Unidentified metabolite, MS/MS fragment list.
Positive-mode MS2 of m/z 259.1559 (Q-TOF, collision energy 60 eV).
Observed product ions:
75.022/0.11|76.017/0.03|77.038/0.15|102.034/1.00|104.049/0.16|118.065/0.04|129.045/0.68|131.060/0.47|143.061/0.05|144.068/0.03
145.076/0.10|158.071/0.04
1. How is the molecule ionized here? [M+H]+
2. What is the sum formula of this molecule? C14H18N4O
3. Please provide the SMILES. CC(C)NC(=O)CN(C)c1cnc2ccccc2n1
